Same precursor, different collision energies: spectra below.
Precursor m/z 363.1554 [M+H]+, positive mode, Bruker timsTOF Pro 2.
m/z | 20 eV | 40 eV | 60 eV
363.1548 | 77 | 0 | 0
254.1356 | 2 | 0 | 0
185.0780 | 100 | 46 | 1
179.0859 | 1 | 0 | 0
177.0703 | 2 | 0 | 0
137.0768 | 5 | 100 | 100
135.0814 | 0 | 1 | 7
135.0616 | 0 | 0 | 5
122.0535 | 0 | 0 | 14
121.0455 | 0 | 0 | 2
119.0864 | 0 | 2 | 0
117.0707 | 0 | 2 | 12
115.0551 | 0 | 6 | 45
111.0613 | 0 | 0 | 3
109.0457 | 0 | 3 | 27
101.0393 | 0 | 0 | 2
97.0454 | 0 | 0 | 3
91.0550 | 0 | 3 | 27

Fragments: 185.0780 C10H11F2O+
Formula: C16H24F2N2O3S
Smiles: CCNS(=O)(=O)C1CCN(Cc2cc(C)c(C)cc2OC(F)F)C1
